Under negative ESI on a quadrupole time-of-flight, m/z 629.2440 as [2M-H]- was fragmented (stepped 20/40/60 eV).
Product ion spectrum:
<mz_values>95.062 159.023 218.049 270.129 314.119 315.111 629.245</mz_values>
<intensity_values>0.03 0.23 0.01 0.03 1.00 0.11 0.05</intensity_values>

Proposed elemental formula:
C13H21N3O4S
Formula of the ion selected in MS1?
C26H41N6O8S2-
Detected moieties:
carboxylic acid, sulfonamide, pyrazole
Write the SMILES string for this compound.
Cc1n[nH]c(C)c1S(=O)(=O)N1CCCCCCC1C(=O)O
